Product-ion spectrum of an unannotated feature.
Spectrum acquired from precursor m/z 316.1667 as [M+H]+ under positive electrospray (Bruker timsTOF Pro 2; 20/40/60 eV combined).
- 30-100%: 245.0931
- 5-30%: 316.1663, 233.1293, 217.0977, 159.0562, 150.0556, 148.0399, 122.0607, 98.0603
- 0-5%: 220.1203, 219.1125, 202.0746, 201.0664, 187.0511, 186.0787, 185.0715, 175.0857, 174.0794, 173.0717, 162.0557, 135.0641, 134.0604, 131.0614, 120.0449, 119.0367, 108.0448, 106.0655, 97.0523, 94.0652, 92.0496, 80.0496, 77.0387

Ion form [M+H]+; neutral M computed as 316.1667 - 1.0073 = 315.1594.
Tolerance 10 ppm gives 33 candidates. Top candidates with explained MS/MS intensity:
C10H21N9OS +1.4 ppm, 67%
C8H23FN7O3P +3.2 ppm, 71%
C17H21N3O3 +3.6 ppm, 96%
Fragments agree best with C17H21N3O3, which has 9 rings plus double bonds and a +3.6 ppm error.
The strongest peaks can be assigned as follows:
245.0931 C13H13N2O3+, loss of pyrrolidine (C4H9N)
233.1293 C13H17N2O2+, loss of C4H5NO
217.0977 C12H13N2O2+, loss of C5H9NO
150.0556 C8H8NO2+, loss of C9H14N2O
148.0399 C8H6NO2+, loss of C9H16N2O
122.0607 C7H8NO+, loss of C10H14N2O2
98.0603 C5H8NO+, loss of C12H14N2O2
Pieces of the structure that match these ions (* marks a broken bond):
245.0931 *C(=O)c1ccc(OC)c(NCc2cc(C)on2)c1
233.1293 *CNc1cc(C(=O)N2CCCC2)ccc1OC
217.0977 *c1ccc(OC)c(NCc2cc(C)on2)c1
150.0556 *Nc1cc(C(*)=O)ccc1OC
So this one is 2-methoxy-N-[(5-methyl-1,2-oxazol-3-yl)methyl]-5-(pyrrolidine-1-carbonyl)aniline, C17H21N3O3, with SMILES COc1ccc(C(=O)N2CCCC2)cc1NCc1cc(C)on1.
Some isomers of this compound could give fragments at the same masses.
